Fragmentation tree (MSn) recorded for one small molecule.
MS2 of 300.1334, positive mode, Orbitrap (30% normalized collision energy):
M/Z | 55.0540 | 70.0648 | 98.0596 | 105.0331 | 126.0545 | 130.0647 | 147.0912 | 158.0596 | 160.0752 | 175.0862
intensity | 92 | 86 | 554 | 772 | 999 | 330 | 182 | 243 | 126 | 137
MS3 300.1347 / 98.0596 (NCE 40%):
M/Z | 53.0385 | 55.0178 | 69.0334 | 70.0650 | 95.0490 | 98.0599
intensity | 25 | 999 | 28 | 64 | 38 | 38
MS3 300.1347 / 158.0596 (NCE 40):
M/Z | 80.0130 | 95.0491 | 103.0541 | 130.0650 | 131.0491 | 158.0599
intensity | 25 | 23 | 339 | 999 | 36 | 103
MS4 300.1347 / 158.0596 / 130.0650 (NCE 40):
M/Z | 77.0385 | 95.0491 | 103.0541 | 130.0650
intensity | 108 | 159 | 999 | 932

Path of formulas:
C16H18N3O3+, minus C11H10N2O2 gives C5H8NO+
C16H18N3O3+, minus C6H10N2O2 gives C10H8NO+, minus CO gives C9H8N+
Adduct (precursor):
[M+H]+
From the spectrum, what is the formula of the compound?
C16H17N3O3
Canonical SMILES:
Cc1noc(-c2ccccc2)c1NC(=O)C1CCNC(=O)C1
